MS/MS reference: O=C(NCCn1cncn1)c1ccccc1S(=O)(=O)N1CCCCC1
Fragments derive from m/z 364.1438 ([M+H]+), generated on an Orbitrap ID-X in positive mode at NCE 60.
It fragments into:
261.0442 9
210.0222 100
196.0064 8
184.0065 34
183.0113 12
170.0715 22
168.9956 39
153.0006 15
146.0601 26
143.0605 9
130.0400 9
120.0445 18
105.0336 10
96.0557 96
86.0964 21
42.0339 24
